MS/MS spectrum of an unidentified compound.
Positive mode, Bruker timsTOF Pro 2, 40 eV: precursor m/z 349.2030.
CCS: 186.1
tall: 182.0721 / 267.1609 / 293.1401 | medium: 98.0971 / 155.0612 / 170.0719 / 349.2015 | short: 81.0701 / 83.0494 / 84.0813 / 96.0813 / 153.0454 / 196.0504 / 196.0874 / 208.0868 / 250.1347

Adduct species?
[M+H]+
So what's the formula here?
C21H24N4O
Detected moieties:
amide; nitrile; benzene ring; pyridine; piperidine
Give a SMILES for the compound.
C(=O)(CC1CC1)N1CCCC(CNc2nc3ccccc3cc2C#N)C1
